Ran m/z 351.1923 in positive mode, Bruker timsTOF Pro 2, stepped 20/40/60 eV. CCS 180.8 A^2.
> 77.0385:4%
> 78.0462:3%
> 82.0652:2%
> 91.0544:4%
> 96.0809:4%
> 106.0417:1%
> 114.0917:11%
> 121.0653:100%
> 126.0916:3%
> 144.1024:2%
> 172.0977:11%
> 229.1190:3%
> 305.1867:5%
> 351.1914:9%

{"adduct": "[M+H]+", "candidate_formulas": "C18H26N2O5 (+2.4 ppm), C18H35ClS2 (-5.3 ppm), C8H25ClF2N10O (-5.5 ppm), C22H26N2S (+9.6 ppm); 42 CHNOPSFCl formulas within 10 ppm", "formula": "C18H26N2O5", "precursor_ion": "C18H27N2O5+", "fragments": "305.1867 C17H25N2O3+; 229.1190 C10H17N2O4+; 172.0977 C8H14NO3+; 121.0653 C8H9O+; 114.0917 C6H12NO+; 96.0809 C6H10N+; 91.0544 C7H7+; 77.0385 C6H5+", "diagnostic_ions": "121.0653 = methoxybenzyl, 91.0544 = benzyl/tropylium, 77.0385 = phenyl", "groups": "carboxylic acid, amide, methoxy, tertiary amine, benzene ring, pyrrolidine", "smiles": "OC(=O)C1(COC)CCCN1CC(=O)N(C)Cc1ccc(OC)cc1"}
